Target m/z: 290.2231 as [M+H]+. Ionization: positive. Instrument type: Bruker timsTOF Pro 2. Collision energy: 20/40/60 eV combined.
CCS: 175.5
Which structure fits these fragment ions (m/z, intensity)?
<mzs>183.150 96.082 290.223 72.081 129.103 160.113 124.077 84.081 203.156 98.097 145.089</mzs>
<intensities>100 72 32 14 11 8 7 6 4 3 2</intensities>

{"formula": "C17H27N3O", "smiles": "CCCNC(=O)CN1CCC(Nc2ccc(C)cc2)CC1"}
